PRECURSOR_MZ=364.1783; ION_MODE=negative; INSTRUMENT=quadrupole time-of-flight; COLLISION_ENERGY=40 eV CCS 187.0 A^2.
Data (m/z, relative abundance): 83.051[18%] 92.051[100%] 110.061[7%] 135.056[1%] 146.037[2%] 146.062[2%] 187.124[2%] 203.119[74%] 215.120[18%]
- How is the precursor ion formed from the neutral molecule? [M-H]-
- Suggest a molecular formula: C20H23N5O2
- Can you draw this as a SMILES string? Cn1cc(-c2cc(CN3CCCC(C(=O)Nc4ccccc4)C3)on2)cn1
